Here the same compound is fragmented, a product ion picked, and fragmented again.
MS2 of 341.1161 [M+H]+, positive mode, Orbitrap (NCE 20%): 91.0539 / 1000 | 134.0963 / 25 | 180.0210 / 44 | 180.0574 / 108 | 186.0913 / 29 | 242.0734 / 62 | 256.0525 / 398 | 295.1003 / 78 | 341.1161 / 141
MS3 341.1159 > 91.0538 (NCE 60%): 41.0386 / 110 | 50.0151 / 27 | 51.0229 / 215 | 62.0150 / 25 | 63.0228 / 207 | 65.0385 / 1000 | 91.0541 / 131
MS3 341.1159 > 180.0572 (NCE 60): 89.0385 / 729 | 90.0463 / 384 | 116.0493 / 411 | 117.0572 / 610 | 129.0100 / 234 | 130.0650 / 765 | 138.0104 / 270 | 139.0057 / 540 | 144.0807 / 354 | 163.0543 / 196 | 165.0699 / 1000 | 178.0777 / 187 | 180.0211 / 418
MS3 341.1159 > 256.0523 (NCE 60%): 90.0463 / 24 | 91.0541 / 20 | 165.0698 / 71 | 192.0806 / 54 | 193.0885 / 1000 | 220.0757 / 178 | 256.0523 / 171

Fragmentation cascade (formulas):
C18H18ClN4O+ -(C11H11ClN4O)-> C7H7+
Formula	C18H17ClN4O
Smiles	N(CC)(Cc1ccccc1)C(=O)c1cn(-c2ccccc2Cl)nn1
